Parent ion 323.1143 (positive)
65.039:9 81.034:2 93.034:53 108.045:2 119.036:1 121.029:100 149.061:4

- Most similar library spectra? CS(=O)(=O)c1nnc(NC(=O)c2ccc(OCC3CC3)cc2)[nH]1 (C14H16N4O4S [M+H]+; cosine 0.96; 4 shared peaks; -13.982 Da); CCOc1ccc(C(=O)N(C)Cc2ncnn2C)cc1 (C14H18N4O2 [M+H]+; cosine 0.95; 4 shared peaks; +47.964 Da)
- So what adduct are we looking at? [M+H]+
- Monoisotopic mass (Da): 322.1066
- Formula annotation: C17H14N4O3
- Composition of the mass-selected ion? C17H15N4O3+
- Assign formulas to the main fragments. 93.034 C6H5O+, 65.039 C5H5+
- RDB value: 13
- Functional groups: benzene ring; pyridine
- Output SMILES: CCOc1ccc(-c2nnc(-c3cnc4onc(C)c4c3)o2)cc1
- MS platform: Bruker timsTOF Pro 2
- Collision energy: 60 eV
- CCS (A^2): 180.8
